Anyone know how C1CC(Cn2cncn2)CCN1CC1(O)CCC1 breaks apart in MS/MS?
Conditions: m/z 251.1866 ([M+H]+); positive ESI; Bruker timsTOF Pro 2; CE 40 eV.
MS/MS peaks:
m/z 79.055 (rel. 0.07)(C6H7+)  81.071 (rel. 0.09)(C6H9+)  94.067 (rel. 0.08)(C6H8N+)  95.087 (rel. 0.06)(C7H11+)  98.097 (rel. 0.75)(C6H12N+)  105.071 (rel. 0.05)(C8H9+)  108.082 (rel. 0.08)(C7H10N+)  120.082 (rel. 0.05)(C8H10N+)  121.090 (rel. 0.07)(C8H11N+)  134.097 (rel. 0.09)(C9H12N+)  135.105 (rel. 0.08)(C9H13N+)  136.113 (rel. 1.00)(C9H14N+)  154.124 (rel. 0.09)(C9H16NO+)  164.144 (rel. 0.14)(C11H18N+)  182.155 (rel. 0.08)(C11H20NO+)  205.145 (rel. 0.17)(C11H17N4+).
Collision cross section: 161.4
